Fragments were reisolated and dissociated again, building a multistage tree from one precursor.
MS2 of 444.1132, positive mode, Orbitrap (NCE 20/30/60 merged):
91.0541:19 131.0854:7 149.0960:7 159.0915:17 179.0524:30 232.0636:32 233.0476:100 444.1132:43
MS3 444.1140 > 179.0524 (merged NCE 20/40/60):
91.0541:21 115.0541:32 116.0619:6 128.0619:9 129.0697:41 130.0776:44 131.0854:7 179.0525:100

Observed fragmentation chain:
C22H23ClN3O3S+ -(C12H12ClN3O2)-> C10H11OS+
Adduct: [M+H]+
Formula: C22H22ClN3O3S
Smiles: O=c1ccc(-c2ccc(Cl)cc2)nn1CCNS(=O)(=O)c1ccc2c(c1)CCCC2
